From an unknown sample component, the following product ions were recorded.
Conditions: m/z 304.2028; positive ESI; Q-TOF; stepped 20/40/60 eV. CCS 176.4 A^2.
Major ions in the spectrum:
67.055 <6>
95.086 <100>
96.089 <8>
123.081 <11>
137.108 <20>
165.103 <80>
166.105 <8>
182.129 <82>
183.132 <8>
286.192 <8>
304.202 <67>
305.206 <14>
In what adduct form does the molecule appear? [M+H]+
Q: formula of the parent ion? C17H26N3O2+
For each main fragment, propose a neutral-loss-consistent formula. 182.129 C9H16N3O+, 165.103 C9H13N2O+, 137.108 C8H13N2+, 123.081 C8H11O+, 95.086 C7H11+
Give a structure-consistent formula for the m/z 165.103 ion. C9H13N2O+
Which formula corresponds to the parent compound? C17H25N3O2
Q: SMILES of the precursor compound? CCc1n[nH]c(=O)c(CNC(=O)C2CC3CCC2C3)c1CC
